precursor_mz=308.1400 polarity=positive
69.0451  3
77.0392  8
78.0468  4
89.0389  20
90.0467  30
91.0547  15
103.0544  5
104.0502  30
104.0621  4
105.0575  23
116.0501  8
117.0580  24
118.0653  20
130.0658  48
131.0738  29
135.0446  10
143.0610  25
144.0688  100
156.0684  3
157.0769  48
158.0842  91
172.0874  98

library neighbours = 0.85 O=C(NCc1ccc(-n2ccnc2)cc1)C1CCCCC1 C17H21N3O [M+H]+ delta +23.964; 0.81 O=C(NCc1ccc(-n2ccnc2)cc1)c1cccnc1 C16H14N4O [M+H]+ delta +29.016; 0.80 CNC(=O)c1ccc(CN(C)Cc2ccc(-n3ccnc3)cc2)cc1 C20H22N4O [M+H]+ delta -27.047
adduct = [M+H]+
neutral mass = 307.1321
formula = C18H17N3O2
fragments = 172.0874 C10H10N3+; 158.0842 C10H10N2+; 144.0688 C9H8N2+
smiles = c1cn(-c2ccc(CNCc3ccc4c(c3)OCO4)cc2)cn1
instrument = Bruker timsTOF Pro 2
collision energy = 60 eV
ccs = 169.3
